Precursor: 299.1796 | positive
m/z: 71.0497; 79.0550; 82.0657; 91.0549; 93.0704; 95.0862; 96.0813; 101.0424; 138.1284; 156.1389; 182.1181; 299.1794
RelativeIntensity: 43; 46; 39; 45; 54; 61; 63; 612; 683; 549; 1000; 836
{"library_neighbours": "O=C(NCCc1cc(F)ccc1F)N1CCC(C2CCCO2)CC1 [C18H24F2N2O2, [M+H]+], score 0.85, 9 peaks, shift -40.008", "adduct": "[M+H]+", "formula": "C15H26N2O2S", "groups": "urea; thioether; piperidine", "smiles": "O=C(NCC1CCCS1)N1CCC(C2CCCO2)CC1", "instrument": "Bruker timsTOF Pro 2", "collision_energy": "stepped 20/40/60 eV", "ccs": "173.1"}
